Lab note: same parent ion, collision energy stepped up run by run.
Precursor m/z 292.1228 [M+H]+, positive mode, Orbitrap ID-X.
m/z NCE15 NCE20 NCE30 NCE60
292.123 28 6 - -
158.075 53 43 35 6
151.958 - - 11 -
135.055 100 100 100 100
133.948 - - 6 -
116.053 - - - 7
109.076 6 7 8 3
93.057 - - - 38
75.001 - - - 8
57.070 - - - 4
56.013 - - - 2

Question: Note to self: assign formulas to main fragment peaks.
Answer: 158.075 C6H12N3S+, 135.055 C7H7N2O+, 93.057 C6H7N+
Question: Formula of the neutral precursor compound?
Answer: C13H17N5OS
Question: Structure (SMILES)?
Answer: CC(C)(C)c1nsc(NC(=O)NCc2cccnc2)n1
